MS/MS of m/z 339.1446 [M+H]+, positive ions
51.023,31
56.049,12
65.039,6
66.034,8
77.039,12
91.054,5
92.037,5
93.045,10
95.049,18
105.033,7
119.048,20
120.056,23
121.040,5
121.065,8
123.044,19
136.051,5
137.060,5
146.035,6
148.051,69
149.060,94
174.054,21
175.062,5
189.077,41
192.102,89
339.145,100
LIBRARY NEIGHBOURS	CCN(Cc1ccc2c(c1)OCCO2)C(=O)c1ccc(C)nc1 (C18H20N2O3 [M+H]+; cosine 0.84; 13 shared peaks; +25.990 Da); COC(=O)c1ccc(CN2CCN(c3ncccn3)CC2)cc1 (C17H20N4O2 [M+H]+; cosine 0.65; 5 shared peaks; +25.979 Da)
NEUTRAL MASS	338.1379
CANDIDATE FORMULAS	C14H22F3N2O2P (+0.7 ppm), C18H18N4O3 (-1.7 ppm), C8H19ClF4N8 (+4.7 ppm); 29 CHNOPSFCl formulas within 5 ppm
FORMULA	C18H18N4O3
SMILES	CCN(Cc1ccc2c(c1)OCCO2)C(=O)c1cnc2nc[nH]c2c1
INSTRUMENT	Orbitrap ID-X, MSn scans merged into one pseudo-MS2
COLLISION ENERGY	merged NCE 20/40/45/60
